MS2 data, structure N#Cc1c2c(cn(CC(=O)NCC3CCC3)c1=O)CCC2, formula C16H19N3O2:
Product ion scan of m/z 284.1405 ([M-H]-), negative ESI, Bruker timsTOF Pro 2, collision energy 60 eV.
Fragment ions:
# small peaks, up to 5%
141.045 [C9H5N2-]
# mid-size peaks, 5 to 30%
102.035 [C7H4N-], 156.033 [C9H4N2O-]
# big peaks, over 30%
157.041 [C9H5N2O-]
CCS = 168.5
